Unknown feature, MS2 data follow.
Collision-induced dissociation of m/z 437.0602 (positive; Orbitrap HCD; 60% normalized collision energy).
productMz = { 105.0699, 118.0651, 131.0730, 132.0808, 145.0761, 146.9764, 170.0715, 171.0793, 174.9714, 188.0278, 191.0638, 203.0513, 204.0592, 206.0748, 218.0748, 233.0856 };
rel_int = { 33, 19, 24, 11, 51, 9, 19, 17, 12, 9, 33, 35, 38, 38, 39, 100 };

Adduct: [M+H]+
Formula: C19H18Cl2N4O2S
Smiles: c1(OCC(=O)NCc2nnc(SC)n2-c2cccc(C)c2)ccc(Cl)cc1Cl
